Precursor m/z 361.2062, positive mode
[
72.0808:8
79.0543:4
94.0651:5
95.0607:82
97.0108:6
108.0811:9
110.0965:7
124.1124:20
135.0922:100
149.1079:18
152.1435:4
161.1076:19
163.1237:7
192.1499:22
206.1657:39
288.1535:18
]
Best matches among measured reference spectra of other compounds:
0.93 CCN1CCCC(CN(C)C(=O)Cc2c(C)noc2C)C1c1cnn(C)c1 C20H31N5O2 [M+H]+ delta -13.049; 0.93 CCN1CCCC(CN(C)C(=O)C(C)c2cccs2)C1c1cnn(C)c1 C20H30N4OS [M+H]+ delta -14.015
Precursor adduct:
[M+H]+
Empirical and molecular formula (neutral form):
C19H28N4OS
What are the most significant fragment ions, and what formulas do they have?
206.1657 C12H20N3+, 192.1499 C11H18N3+, 135.0922 C8H11N2+, 124.1124 C8H14N+, 95.0607 C5H7N2+
In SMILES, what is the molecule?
CCN1CCCC(CN(C)C(=O)Cc2cccs2)C1c1cnn(C)c1
Instrument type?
Bruker timsTOF Pro 2
CE:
40 eV
Collision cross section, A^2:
181.0
